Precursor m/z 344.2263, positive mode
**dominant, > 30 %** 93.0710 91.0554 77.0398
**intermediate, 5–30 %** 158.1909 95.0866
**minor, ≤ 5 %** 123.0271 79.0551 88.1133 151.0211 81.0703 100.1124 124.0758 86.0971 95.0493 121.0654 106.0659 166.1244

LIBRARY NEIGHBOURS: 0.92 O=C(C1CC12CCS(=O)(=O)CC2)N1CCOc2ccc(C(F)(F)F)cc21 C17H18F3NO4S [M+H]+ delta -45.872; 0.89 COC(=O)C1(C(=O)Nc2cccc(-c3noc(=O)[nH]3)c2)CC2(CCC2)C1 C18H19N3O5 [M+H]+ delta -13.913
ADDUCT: [M+H]+
NEUTRAL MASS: 343.2181
CANDIDATE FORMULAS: C18H31ClFN3 (-0.1 ppm), C18H33NO3S (+2.6 ppm), C16H30FN5S (-4.6 ppm), C10H30ClN9O2 (-6.0 ppm), C18H30FNO4 (+9.1 ppm); 16 CHNOPSFCl formulas within 10 ppm
FORMULA: C18H33NO3S
FRAGMENTS: 93.0710 C7H9+; 91.0554 C7H7+; 77.0398 C6H5+
NAME: N,N-bis(2,2-dimethylpropyl)-6,6-dioxo-6lambda6-thiaspiro[2.5]octane-1-carboxamide
SMILES: CC(C)(C)CN(CC(C)(C)C)C(=O)C1CC12CCS(=O)(=O)CC2
INSTRUMENT: Bruker timsTOF Pro 2
COLLISION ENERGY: 60 eV
CCS: 183.3
